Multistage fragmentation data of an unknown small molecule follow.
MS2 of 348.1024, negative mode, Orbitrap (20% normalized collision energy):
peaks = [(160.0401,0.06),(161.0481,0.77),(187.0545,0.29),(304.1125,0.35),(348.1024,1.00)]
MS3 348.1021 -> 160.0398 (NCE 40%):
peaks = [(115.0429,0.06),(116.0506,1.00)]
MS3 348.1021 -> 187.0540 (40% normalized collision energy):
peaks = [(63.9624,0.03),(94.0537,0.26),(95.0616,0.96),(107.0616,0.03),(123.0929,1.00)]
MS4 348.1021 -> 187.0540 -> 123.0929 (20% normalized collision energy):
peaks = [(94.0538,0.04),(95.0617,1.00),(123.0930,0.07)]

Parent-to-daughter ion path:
C16H18N3O4S- -(C9H7NO2)-> C7H11N2O2S- -(O2S)-> C7H11N2-
Adduct	[M-H]-
Formula	C16H19N3O4S
Name	1-[(1-ethyl-3,5-dimethyl-1H-pyrazol-4-yl)sulfonyl]-2,3-dihydro-1H-indole-5-carboxylic acid
Smiles	CCn1nc(C)c(S(=O)(=O)N2CCc3cc(C(=O)O)ccc32)c1C
